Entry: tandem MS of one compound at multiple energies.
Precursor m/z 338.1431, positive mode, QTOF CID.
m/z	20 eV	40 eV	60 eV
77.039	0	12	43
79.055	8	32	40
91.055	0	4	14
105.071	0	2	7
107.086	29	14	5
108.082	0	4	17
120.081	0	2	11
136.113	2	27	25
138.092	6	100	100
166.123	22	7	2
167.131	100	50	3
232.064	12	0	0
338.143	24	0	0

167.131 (C10H17NO+) rules the low-energy spectrum, and 138.092 (C8H12NO+) rules the high-energy one.
Question: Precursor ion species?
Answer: [M+H]+
Question: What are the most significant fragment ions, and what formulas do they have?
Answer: 232.064 C9H14NO4S+; 167.131 C10H17NO+; 166.123 C10H16NO+; 138.092 C8H12NO+; 136.113 C9H14N+; 120.081 C8H10N+; 108.082 C7H10N+; 107.086 C8H11+
Question: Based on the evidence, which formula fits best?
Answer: C17H23NO4S
Question: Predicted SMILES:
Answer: COc1ccccc1S(=O)(=O)N1CCOC2(CC3CCC2C3)C1
Question: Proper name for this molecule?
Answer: 4'-(2-methoxybenzenesulfonyl)spiro[bicyclo[2.2.1]heptane-2,2'-morpholine]
